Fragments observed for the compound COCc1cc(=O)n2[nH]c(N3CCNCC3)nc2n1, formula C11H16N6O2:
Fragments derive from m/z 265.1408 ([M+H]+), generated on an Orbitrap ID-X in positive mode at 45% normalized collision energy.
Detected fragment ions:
55.0178; 28%
56.0494; 93% <C3H6N+>
70.0650; 31% <C4H8N+>
84.0681; 16% <C4H8N2+>
85.0759; 27% <C4H9N2+>
87.0916; 16% <C4H11N2+>
112.0869; 59%
122.0348; 80%
147.0301; 18% <C6H3N4O+>
165.0408; 17% <C6H5N4O2+>
165.0647; 29% <C6H7N5O+>
190.0724; 75% <C8H8N5O+>
191.0801; 19% <C8H9N5O+>
205.1196; 18% <C9H13N6+>
233.1147; 100% <C10H13N6O+>
265.1409; 22% <C11H17N6O2+>
